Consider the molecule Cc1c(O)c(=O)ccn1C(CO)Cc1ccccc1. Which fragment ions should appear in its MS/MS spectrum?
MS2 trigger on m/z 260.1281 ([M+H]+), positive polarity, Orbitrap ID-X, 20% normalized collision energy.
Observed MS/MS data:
{"peak_list": [[126.0549, 100], [260.1285, 68], [91.0542, 52], [117.0699, 35], [105.0698, 4]]}
